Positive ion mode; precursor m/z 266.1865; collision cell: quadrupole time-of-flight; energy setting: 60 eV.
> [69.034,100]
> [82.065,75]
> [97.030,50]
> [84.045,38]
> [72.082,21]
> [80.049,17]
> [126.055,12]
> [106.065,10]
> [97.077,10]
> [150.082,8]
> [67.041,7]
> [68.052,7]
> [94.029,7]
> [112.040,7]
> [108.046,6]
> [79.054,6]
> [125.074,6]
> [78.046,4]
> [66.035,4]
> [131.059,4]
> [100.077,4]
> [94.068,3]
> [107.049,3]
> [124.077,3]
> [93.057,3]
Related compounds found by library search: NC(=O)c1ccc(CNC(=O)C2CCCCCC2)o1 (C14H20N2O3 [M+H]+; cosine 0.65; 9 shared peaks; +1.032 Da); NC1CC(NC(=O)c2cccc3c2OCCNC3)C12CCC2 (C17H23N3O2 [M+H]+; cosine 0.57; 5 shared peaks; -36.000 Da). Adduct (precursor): [M+H]+. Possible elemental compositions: C14H23N3O2 (+0.7 ppm), C7H23N9S (-1.8 ppm), C12H28NO3P (-5.5 ppm), C7H20FN9O (+6.6 ppm); 8 CHNOPSFCl formulas within 10 ppm. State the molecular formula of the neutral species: C14H23N3O2. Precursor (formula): C14H24N3O2+. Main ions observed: 97.030 C5H5O2+, 82.065 C5H8N+, 69.034 C4H5O+. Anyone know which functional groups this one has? amide; nitrile. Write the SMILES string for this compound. CCC(CC#N)NC(=O)C1(C(=O)N(C)C(C)C)CC1.
